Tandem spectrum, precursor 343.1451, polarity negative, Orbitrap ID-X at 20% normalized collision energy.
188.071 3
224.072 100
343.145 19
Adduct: [M-H]-
Neutral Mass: 344.1525
Formula: C22H20N2O2
Fragments: 224.072 C14H10NO2-
Rdbe: 14
Groups: amide; lactam; benzene ring
Smiles: Cc1ccccc1N1CC(C(=O)Nc2ccc3ccccc3c2)CC1=O
